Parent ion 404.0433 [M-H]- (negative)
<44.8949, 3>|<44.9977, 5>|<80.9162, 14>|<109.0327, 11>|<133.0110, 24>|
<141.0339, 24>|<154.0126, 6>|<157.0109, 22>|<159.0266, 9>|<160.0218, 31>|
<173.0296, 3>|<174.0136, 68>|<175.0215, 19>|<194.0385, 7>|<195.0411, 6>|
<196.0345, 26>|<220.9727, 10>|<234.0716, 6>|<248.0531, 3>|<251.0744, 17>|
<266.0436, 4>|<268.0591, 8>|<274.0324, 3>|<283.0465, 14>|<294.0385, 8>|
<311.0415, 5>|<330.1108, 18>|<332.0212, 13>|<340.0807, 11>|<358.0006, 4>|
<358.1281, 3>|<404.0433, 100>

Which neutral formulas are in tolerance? C19H16FNO4S2 (+0.2 ppm), C13H13ClF5N3O4 (-2.2 ppm), C11H15N7O6S2 (-4.8 ppm); 110 CHNOPSFCl formulas within 5 ppm
Q: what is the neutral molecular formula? C19H16FNO4S2
Peak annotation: 358.0006 C17H9FNO3S2-, 220.9727 C10H5O2S2-, 175.0215 C10H7OS-, 174.0136 C10H6OS-, 159.0266 C10H7S-, 157.0109 C10H5S-, 44.9977 CHO2-
Unsaturation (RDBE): 12
SMILES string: c1(-c2csc(C(=O)OCC)c2S(=O)(=O)Nc2ccccc2F)ccccc1
Which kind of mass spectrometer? Orbitrap ID-X
Collision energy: NCE 20/45/60 merged
